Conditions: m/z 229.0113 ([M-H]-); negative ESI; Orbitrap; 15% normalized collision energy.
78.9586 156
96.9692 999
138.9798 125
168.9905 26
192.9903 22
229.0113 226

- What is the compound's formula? C5H11O8P
- Predicted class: Organic oxygen compounds > Organooxygen compounds > Carbohydrates and carbohydrate conjugates
- Predicted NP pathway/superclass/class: Carbohydrates > Saccharides
- Annotation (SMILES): OC(C=O)C(O)C(O)COP(=O)(O)O
- What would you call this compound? ribose-5-phosphate
